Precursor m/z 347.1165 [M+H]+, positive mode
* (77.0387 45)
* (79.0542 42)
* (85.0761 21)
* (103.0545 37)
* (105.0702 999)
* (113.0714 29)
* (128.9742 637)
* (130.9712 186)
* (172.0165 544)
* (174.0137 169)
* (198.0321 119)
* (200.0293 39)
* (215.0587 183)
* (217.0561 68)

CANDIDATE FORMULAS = C10H21Cl2FN6O2 (+1.5 ppm), C18H19ClN2O3 (+2.3 ppm), C15H26Cl2F2S (-2.3 ppm), C13H19ClF4N2O2 (+6.1 ppm), C15H19FO8 (+8.2 ppm); 91 CHNOPSFCl formulas within 10 ppm
FORMULA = C18H19ClN2O3
PRECURSOR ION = C18H20ClN2O3+
FRAGMENTS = 215.0587 C9H12ClN2O2+, 198.0321 C9H9ClNO2+, 172.0165 C7H7ClNO2+, 128.9742 C5H2ClO2+, 105.0702 C8H9+
DIAGNOSTIC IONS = 77.0387 = phenyl
SMILES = Cc1ccc(CC(=O)N2CCN(C(=O)c3ccc(Cl)o3)CC2)cc1
NAME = 1-[4-(5-chlorofuran-2-carbonyl)piperazin-1-yl]-2-(4-methylphenyl)ethan-1-one
INSTRUMENT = Bruker timsTOF Pro 2
COLLISION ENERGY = 40 eV
CCS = 186.5
